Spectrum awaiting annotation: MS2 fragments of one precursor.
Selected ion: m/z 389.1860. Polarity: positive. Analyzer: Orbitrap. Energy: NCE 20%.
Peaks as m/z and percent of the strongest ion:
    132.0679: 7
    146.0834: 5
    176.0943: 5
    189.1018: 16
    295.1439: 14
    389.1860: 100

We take [M+H]+, so the intact neutral weighs 389.1860 - 1.0073 = 388.1787 Da.
Filtering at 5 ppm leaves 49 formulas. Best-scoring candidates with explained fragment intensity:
C24H24N2O3 +0.1 ppm, 100%
C14H22F2N8O3 +1.1 ppm, 100%
C11H27Cl2FN10 +1.5 ppm, 100%
C17H24N8OS -1.7 ppm, 100%
Rather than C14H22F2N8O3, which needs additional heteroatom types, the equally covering C24H24N2O3 is selected (+0.1 ppm, RDBE 14).
Product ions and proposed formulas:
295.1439 C18H19N2O2+, loss of C6H6O
189.1018 C11H13N2O+, loss of C13H12O2
176.0943 C10H12N2O+, loss of C14H13O2
146.0834 C9H10N2+, loss of C15H15O3
132.0679 C8H8N2+, loss of C16H17O3
Interpreted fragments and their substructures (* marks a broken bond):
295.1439 *Cc1nc2ccccc2n1CC(O)COc1ccc(C)cc1
189.1018 *Cc1nc2ccccc2n1CC(O)C*
146.0834 *Cc1nc2ccccc2n1C*
Our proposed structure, Cc1ccc(OCC(O)Cn2c(COc3ccccc3)nc3ccccc32)cc1, matches the formula C24H24N2O3.
